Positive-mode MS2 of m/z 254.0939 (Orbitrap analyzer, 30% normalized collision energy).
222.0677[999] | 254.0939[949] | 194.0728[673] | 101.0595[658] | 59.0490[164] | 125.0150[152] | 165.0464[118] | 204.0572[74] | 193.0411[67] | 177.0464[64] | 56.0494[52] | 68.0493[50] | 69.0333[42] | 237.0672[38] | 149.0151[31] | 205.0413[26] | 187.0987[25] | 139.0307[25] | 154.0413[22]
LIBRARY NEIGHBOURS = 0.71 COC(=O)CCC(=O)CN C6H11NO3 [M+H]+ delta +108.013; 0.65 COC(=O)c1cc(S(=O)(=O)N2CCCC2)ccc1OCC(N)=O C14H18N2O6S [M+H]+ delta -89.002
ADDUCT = [M+H]+
CANDIDATE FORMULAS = C12H16NO3P (-0.6 ppm), C13H16ClNO2 (-1.3 ppm), C6H13ClFN7O (+4.8 ppm); 9 CHNOPSFCl formulas within 5 ppm
FORMULA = C13H16ClNO2
SMILES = COC(=O)C1CCNCC1c1ccc(Cl)cc1
